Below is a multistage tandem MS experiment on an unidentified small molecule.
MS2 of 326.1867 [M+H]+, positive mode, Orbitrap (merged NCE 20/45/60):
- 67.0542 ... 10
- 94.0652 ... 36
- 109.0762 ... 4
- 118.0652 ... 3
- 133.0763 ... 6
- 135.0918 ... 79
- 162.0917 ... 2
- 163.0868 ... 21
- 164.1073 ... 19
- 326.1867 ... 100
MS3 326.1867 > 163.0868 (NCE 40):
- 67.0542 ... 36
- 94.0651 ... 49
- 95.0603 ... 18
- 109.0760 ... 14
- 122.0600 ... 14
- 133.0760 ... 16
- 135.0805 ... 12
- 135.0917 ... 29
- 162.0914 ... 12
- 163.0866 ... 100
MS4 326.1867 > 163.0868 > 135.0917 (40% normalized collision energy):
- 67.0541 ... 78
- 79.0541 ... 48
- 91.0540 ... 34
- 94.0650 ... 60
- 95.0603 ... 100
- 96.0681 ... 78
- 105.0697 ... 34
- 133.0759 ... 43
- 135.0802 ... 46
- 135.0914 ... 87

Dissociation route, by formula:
C19H24N3O2+ -(C10H13NO)-> C9H11N2O+ -(CO)-> C8H11N2+
formula	C19H23N3O2
smiles	COc1ccc2c(c1)CCN(C(=O)C1CCc3nc(C)[nH]c3C1)C2
